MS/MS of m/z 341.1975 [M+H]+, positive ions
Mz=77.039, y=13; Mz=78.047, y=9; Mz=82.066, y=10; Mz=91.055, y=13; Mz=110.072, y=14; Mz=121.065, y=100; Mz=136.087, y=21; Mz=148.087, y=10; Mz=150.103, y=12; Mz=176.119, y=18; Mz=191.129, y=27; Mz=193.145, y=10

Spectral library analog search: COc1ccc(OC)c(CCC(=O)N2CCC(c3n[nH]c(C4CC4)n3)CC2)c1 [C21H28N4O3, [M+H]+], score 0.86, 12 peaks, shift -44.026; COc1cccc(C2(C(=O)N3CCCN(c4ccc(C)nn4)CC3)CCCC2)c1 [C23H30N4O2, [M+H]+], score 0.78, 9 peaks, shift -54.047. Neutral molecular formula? C19H24N4O2. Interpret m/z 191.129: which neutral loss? C9H10O2. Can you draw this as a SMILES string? COc1ccc(CC(=O)N2CCC(c3n[nH]c(C4CC4)n3)CC2)cc1. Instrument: Bruker timsTOF Pro 2. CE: 60 eV. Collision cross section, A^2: 180.6.
